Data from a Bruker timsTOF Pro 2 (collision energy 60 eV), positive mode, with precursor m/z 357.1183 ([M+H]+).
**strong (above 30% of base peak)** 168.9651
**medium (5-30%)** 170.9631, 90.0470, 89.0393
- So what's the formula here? C16H25BrN2O2
- Structural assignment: Brc1ccccc1CN1CCC(NCC(O)COC)CC1
